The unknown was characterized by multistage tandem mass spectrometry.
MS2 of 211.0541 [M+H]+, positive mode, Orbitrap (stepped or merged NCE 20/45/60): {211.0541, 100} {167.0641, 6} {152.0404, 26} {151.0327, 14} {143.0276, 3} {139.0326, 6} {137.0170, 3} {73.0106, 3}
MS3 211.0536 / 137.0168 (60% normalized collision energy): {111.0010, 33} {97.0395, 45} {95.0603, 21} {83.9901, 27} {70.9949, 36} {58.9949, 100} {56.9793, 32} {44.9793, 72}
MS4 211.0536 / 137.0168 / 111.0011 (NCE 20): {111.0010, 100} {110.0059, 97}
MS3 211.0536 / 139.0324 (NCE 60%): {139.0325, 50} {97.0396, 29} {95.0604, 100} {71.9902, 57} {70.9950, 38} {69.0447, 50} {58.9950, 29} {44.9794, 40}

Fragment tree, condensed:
C9H11N2O2S+, minus C3H6O2 gives C6H5N2S+, minus C2H2 gives C4H3N2S+
C9H11N2O2S+, minus C3H4O2 gives C6H7N2S+
1. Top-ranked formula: C9H10N2O2S
2. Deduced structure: CCc1nc2sc(C)cn2c1C(=O)O
3. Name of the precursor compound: 6-Ethyl-2-methylimidazo[2,1-b]thiazole-5-carboxylic acid
